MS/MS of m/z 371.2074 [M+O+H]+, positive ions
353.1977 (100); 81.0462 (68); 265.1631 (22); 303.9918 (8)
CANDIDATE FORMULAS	C17H30ClF3N2 (+0.7 ppm), C20H26N4O2 (-1.0 ppm), C13H23FN10O (+3.3 ppm), C18H31N2O3P (-5.7 ppm), C20H31FO2S (+6.6 ppm); 37 CHNOPSFCl formulas within 10 ppm
FORMULA	C20H26N4O2
FRAGMENTS	353.1977 C20H25N4O2+; 81.0462 C4H5N2+
GROUPS	amide, tertiary amine, benzene ring, piperidine, morpholine, pyrazole
SMILES	O=C(C1CN(Cc2ccccc2)CCO1)N1CCC(c2ccn[nH]2)CC1
NAME	4-benzyl-2-[4-(1H-pyrazol-5-yl)piperidine-1-carbonyl]morpholine
INSTRUMENT	Bruker timsTOF Pro 2
COLLISION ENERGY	20/40/60 eV combined
CCS	191.1
